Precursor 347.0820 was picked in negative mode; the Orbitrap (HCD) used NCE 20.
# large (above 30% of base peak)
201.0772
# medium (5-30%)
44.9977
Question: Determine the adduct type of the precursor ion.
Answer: [M+HCOO]-
Question: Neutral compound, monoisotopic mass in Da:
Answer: 302.0837
Question: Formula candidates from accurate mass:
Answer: C8H13F3N4O5 (0.0 ppm), C14H14N4O2S (+0.2 ppm), C9H14F4N4OS (+4.5 ppm); 26 CHNOPSFCl formulas within 5 ppm
Question: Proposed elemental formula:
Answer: C14H14N4O2S
Question: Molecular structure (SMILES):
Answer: O=C(CC1CSc2nccc(=O)n21)NCc1cccnc1
